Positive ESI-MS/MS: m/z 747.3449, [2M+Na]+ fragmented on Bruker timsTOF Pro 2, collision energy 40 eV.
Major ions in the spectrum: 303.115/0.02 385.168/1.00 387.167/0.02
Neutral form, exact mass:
362.1776
What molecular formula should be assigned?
C18H26N4O2S
